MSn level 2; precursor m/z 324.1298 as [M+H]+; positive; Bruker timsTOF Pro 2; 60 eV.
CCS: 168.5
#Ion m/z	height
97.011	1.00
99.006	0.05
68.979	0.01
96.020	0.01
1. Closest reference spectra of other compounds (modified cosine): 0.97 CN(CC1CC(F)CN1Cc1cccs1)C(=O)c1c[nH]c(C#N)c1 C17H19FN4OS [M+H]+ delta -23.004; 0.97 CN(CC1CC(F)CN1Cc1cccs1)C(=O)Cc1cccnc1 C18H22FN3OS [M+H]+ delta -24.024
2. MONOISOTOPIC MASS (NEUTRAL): 323.1216
3. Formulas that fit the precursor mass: C14H18FN5OS (+2.8 ppm), C14H13N9O (-5.5 ppm), C16H16F3N3O (-6.3 ppm), C12H22ClN3O5 (-7.0 ppm); 41 CHNOPSFCl formulas within 10 ppm
4. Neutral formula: C14H18FN5OS
5. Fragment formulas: 97.011 C5H5S+
6. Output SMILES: CN(CC1CC(F)CN1Cc1cccs1)C(=O)c1nc[nH]n1
7. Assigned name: N-{[(2S,4S)-4-fluoro-1-[(thiophen-2-yl)methyl]pyrrolidin-2-yl]methyl}-N-methyl-1H-1,2,4-triazole-3-carboxamide
